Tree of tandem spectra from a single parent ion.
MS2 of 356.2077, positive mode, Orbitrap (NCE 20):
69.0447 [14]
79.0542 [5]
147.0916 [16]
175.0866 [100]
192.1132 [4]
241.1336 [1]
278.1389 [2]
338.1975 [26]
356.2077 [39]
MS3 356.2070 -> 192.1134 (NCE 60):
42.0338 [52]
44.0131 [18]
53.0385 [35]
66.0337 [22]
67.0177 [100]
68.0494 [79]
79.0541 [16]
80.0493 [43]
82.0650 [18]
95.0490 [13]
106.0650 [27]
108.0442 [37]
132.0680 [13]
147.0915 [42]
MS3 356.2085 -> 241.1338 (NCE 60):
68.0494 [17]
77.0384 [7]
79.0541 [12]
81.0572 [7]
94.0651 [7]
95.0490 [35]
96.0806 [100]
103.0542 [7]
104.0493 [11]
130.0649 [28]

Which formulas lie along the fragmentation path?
C19H26N5O2+ -(C9H12N2O)-> C10H14N3O+
C19H26N5O2+ -(C4H9N3O)-> C15H17N2O+
Precursor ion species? [M+H]+. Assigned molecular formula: C19H25N5O2. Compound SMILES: Cc1nc(C2CC2)nc(C)c1C(=O)NC1CC(Cn2cccn2)CC1O.
